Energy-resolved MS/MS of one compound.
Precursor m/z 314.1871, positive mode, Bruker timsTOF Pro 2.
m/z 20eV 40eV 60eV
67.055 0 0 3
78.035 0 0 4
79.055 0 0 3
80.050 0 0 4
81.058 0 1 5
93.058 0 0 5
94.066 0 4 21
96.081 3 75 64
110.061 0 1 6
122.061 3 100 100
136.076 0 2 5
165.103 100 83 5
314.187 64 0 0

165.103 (C9H13N2O+) dominates at low energy and 122.061 (C7H8NO+) at high energy.
Note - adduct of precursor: [M+H]+. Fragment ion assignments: 165.103 C9H13N2O+; 122.061 C7H8NO+; 96.081 C6H10N+; 94.066 C6H8N+. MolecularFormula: C18H23N3O2. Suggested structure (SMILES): CCc1ccc(NC(=O)CN2CCC(c3ncco3)CC2)cc1. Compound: N-(4-ethylphenyl)-2-[4-(1,3-oxazol-2-yl)piperidin-1-yl]acetamide.
